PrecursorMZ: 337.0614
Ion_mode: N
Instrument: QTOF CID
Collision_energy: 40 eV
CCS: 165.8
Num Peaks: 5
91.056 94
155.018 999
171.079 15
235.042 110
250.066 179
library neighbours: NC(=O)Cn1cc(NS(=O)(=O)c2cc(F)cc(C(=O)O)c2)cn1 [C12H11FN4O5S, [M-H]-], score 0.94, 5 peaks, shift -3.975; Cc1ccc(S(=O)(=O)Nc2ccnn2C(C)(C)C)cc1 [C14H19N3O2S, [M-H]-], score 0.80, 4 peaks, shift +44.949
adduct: [M-H]-
neutral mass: 338.0685
formula: C13H14N4O5S
smiles: OC(=O)c1ccc(S(=O)(=O)Nc2cnn(CC(N)=O)c2)cc1C
name: 4-{[1-(carbamoylmethyl)-1H-pyrazol-4-yl]sulfamoyl}-2-methylbenzoic acid
